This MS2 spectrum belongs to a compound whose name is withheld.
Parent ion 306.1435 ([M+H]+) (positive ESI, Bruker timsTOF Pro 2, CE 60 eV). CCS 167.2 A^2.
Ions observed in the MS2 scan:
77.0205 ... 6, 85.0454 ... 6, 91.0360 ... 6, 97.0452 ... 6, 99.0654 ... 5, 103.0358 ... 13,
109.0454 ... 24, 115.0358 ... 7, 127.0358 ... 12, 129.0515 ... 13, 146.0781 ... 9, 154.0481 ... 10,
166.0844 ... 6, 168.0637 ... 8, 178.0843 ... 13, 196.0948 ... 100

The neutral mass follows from [M+H]+ as 306.1435 - 1.0073 = 305.1362 Da.
26 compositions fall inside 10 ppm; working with C13H18F3N3O2 (+3.6 ppm; RDBE 5).
Fragment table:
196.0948 C8H13F3NO+, loss of C5H6N2O
178.0843 C8H11F3N+, loss of C5H8N2O2
168.0637 C6H9F3NO+, loss of C7H10N2O
166.0844 C7H11F3N+, loss of C6H8N2O2
154.0481 C5H7F3NO+, loss of C8H12N2O
146.0781 C7H10F2N+, loss of C6H9FN2O2
129.0515 C7H7F2+, loss of C6H12FN3O2
115.0358 C6H5F2+, loss of C7H14FN3O2
103.0358 C5H5F2+, loss of C8H14FN3O2
Which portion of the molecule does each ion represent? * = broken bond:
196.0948 *CN1CCCC(O)(C(F)(F)F)CC1
178.0843 *CN1CCCC(*)(C(F)(F)F)CC1
166.0844 *N1CCCC(*)(C(F)(F)F)CC1
The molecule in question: 1-[(3-cyclopropyl-1,2,4-oxadiazol-5-yl)methyl]-4-(trifluoromethyl)azepan-4-ol (C13H18F3N3O2), SMILES OC1(C(F)(F)F)CCCN(Cc2nc(C3CC3)no2)CC1.
